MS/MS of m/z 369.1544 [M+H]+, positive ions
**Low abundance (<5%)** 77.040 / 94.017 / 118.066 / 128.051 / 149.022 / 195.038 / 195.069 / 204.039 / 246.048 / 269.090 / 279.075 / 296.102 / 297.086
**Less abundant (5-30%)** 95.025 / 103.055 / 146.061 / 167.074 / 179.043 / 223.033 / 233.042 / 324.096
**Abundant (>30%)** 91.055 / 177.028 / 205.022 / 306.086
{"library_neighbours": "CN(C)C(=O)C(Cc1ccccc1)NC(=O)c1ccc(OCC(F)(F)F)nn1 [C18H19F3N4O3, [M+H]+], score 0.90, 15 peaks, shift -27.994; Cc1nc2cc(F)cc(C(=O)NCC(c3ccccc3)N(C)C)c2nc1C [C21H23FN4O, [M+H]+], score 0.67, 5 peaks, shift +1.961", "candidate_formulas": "C21H27Cl2F (-0.7 ppm), C10H19F3N10S (+1.2 ppm), C12H25N4O7P (+2.8 ppm), C17H19F3N4O2 (+3.0 ppm), C14H23F3N4O2S (-6.1 ppm); 89 CHNOPSFCl formulas within 10 ppm", "formula": "C17H19F3N4O2", "fragments": "324.096 C15H13F3N3O2+, 306.086 C15H11F3N3O+, 205.022 C7H4F3N2O2+, 179.043 C6H6F3N2O+, 177.028 C6H4F3N2O+, 146.061 C9H8NO+", "rdbe": "9", "groups": "amide, tertiary amine, benzene ring, trifluoromethyl", "smiles": "CN(C)C(CNC(=O)c1ccc(OCC(F)(F)F)nn1)c1ccccc1", "instrument": "Bruker timsTOF Pro 2", "collision_energy": "40 eV", "ccs": "189.4"}
